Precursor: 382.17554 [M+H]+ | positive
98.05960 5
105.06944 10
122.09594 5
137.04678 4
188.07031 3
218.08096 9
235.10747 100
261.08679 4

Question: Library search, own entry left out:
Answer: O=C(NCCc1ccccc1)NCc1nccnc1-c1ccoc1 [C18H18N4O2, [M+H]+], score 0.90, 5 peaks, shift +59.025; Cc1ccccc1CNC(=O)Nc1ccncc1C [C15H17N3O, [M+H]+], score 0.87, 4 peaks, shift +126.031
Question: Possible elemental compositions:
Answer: C21H23N3O4 (-1.6 ppm), C12H25FN7O4P (-1.8 ppm), C22H24FN3S (+2.0 ppm), C15H32N3O2PS2 (+2.4 ppm), C14H28FN5O2S2 (+3.7 ppm); 39 CHNOPSFCl formulas within 5 ppm
Question: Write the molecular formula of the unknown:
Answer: C21H23N3O4
Question: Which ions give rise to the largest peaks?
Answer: 261.08679 C13H13N2O4+, 235.10747 C12H15N2O3+, 218.08096 C12H12NO3+, 188.07031 C11H10NO2+, 137.04678 C7H7NO2+, 122.09594 C8H12N+, 105.06944 C8H9+, 98.05960 C5H8NO+
Question: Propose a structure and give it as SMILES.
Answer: O=C(NCCc1ccccc1)NCC1CC(=O)N(c2ccc3c(c2)OCO3)C1
Question: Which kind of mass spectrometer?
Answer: Orbitrap ID-X
Question: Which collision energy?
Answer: NCE 30%
